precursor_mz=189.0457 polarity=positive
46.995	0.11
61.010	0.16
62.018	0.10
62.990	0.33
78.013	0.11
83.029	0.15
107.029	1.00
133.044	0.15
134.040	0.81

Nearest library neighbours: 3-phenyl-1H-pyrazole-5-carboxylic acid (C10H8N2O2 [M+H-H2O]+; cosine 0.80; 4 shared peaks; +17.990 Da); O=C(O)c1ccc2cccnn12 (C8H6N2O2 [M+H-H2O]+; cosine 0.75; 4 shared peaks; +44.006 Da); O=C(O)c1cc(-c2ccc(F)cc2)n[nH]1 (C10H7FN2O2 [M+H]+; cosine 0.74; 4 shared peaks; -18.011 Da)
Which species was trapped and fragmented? [M+H-H2O]+
Monoisotopic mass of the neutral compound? 206.0492
Molecular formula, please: C10H7FN2O2
Top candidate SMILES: O=C(O)c1cc(-c2ccccc2F)n[nH]1
Instrument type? Orbitrap ID-X
Collision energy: 60% (normalized)
